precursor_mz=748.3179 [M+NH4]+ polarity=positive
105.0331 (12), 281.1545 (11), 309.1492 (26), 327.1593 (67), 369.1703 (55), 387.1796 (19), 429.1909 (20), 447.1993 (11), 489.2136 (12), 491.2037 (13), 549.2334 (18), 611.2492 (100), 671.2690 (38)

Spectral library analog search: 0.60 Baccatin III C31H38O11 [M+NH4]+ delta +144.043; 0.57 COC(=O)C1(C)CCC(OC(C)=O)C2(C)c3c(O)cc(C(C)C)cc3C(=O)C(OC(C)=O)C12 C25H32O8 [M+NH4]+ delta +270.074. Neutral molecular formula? C37H46O15. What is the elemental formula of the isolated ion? C37H50NO15+. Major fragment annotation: 671.2690 C35H43O13+, 611.2492 C33H39O11+, 549.2334 C28H37O11+, 489.2136 C26H33O9+, 105.0331 C7H5O+. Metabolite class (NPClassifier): Terpenoids > Diterpenoids > Jatrophane diterpenoids. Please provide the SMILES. C=C1C(OC(C)=O)C(OC(=O)c2ccccc2)C(OC(C)=O)C(C)(C)C2OC(O)(C(C)C2=O)C2(OC(C)=O)CC(C)C(OC(C)=O)C2C1OC(C)=O. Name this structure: Kansuinin A. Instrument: Orbitrap ID-X. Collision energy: NCE 15%.
